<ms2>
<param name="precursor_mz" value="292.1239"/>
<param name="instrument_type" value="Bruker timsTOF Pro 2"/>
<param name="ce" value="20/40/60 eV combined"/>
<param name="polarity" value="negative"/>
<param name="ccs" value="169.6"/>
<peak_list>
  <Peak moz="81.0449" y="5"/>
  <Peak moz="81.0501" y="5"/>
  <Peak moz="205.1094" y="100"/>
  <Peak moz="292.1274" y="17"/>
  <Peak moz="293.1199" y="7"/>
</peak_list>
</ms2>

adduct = [M-H]-
neutral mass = 293.1310
precursor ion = C13H18N5OS-
fragments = 81.0449 C4H5N2-
formula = C13H19N5OS
rdbe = 7
groups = imidazole
smiles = C1CCC(Nc2nc(CC)ns2)C(c2nccn2C)O1
